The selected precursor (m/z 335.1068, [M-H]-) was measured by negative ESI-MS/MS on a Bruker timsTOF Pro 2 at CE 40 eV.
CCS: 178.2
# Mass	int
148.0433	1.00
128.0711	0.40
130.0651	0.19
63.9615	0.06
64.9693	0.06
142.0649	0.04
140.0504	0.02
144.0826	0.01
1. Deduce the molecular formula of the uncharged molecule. C16H20N2O4S
2. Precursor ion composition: C16H19N2O4S-
3. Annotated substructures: carboxylic acid, nitrile, sulfonamide, benzene ring, piperidine
4. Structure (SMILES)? O=S(=O)(Cc1c(C)cc(C#N)cc1C)N1CCCC(C(=O)O)C1
